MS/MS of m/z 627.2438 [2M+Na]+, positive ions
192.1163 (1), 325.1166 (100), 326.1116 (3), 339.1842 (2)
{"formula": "C16H18N2O4", "rdbe": "9", "instrument": "Bruker timsTOF Pro 2", "collision_energy": "20/40/60 eV combined", "ccs": "286.6"}
